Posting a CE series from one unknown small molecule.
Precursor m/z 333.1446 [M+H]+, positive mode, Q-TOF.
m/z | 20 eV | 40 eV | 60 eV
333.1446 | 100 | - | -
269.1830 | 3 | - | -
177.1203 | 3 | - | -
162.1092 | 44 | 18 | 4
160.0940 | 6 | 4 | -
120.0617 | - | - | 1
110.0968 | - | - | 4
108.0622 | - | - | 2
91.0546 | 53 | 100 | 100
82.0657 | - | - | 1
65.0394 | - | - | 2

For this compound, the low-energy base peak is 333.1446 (C15H23F2N2O2S+) and the high-energy base peak is 91.0546 (C7H7+).
{"fragments": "162.1092 C8H14F2N+, 91.0546 C7H7+", "formula": "C15H22F2N2O2S", "smiles": "O=S(=O)(Cc1ccccc1)NCC1CCN(CC(F)F)CC1"}
